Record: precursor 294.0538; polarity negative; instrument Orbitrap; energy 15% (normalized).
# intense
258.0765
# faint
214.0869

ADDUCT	[M+Cl]-
FORMULA	C14H13NO4
PRECURSOR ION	C14H13ClNO4-
FRAGMENTS	258.0765 C14H12NO4-; 214.0869 C13H12NO2-
SMILES	Cc1cc(NC(=O)c2ccoc2C)ccc1C(=O)O
NAME	2-methyl-4-(2-methylfuran-3-amido)benzoic acid
